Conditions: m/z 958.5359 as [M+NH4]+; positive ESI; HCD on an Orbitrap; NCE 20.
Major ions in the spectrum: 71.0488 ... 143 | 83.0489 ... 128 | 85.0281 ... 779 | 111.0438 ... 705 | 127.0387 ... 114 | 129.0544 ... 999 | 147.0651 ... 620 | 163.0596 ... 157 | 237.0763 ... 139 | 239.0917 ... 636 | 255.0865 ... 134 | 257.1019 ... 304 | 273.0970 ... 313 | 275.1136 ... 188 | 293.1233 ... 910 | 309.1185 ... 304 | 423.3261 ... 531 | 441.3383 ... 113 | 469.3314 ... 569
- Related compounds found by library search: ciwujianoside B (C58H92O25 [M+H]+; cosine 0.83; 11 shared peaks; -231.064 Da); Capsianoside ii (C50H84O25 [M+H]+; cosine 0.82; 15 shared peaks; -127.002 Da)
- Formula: C48H76O18
- Which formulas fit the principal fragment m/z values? 293.1233 C12H21O8+; 147.0651 C6H11O4+; 129.0544 C6H9O3+; 111.0438 C6H7O2+; 85.0281 C4H5O2+
- What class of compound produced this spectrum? Prenol lipids / Terpene glycosides
- SMILES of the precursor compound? CC1CCC2(C(=O)O)CCC3(C(=O)O)C(=CCC4C5(C)CCC(OC6OC(CO)C(O)C(OC7OC(C)C(OC8OC(C)C(O)C(O)C8O)C(O)C7O)C6O)C(C)(C)C5CCC43C)C2C1C
